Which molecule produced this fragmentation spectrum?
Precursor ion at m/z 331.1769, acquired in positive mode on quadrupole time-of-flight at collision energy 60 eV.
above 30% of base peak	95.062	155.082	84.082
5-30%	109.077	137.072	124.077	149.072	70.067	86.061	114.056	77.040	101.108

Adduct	[M+H]+
Precursor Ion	C17H23N4O3+
Diagnostic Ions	77.040 = phenyl; 70.067 = pyrrolinium (proline/pyrrolidine immonium)
Formula	C17H22N4O3
Smiles	c1(-c2noc(CCC(=O)N(C)C3CCNC3)n2)ccc(OC)cc1
